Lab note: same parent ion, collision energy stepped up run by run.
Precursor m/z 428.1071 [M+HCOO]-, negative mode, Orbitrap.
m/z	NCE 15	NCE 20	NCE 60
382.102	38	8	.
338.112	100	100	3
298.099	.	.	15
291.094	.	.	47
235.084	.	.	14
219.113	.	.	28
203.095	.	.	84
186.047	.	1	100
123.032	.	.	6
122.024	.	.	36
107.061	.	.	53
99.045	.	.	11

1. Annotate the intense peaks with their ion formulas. 382.102 C17H15F3N3O4-, 338.112 C16H15F3N3O2-, 298.099 C16H13FN3O2-, 203.095 C12H13NO2-, 99.045 C5H7O2-
2. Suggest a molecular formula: C17H16F3N3O4
3. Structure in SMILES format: O=C(O)c1cnn(-c2cccc(NC(=O)C3CCCOC3)c2)c1C(F)(F)F
